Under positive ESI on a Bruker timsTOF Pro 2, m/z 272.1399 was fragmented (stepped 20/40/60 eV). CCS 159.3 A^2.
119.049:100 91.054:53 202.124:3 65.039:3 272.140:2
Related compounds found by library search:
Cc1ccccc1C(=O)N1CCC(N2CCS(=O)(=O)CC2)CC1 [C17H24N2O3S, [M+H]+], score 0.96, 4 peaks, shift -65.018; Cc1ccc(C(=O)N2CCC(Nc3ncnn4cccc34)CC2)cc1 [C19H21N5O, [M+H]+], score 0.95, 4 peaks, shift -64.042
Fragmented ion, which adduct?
[M+H]+
Formula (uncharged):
C15H17N3O2
What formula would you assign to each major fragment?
202.124 C13H16NO+, 119.049 C8H7O+, 91.054 C7H7+, 65.039 C5H5+
Resolved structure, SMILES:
Cc1ccc(C(=O)N2CCCCC2c2ncon2)cc1
